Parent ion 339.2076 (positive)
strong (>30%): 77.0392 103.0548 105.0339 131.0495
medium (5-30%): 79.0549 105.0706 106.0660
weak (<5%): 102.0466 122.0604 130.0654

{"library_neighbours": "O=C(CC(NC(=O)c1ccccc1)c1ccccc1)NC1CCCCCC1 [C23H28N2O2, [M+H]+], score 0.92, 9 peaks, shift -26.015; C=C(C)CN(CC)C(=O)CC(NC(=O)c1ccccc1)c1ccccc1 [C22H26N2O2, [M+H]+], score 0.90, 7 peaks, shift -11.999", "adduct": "[M+H]+", "formula": "C21H26N2O2", "smiles": "CCC(C)(C)NC(=O)CC(NC(=O)c1ccccc1)c1ccccc1", "instrument": "Bruker timsTOF Pro 2", "collision_energy": "60 eV", "ccs": "189.8"}
